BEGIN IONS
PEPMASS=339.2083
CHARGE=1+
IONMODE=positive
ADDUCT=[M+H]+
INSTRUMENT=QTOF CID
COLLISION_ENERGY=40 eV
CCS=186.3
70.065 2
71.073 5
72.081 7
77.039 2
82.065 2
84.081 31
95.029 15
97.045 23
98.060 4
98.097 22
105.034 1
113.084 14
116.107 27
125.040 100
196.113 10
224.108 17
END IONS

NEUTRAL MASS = 338.2006
FORMULA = C18H27FN2O3
SMILES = Fc1ccc(OCC(=O)NCC(C)(C)N2CC(C)OC(C)C2)cc1
